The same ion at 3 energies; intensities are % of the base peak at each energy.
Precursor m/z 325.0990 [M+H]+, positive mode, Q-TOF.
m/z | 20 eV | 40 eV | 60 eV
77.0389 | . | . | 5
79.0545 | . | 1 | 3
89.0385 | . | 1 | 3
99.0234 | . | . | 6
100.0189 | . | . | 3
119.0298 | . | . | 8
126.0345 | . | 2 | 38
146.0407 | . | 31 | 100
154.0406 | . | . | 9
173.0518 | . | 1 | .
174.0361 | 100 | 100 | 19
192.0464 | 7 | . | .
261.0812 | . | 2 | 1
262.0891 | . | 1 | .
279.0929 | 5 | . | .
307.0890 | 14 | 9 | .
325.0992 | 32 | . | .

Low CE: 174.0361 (C10H5FNO+) most intense. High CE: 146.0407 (C9H5FN+) most intense.
{"fragments": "307.0890 C18H12FN2O2+; 174.0361 C10H5FNO+; 146.0407 C9H5FN+", "formula": "C18H13FN2O3", "smiles": "O=C(O)Cc1cccc(NC(=O)c2cc(F)cc3cccnc23)c1"}
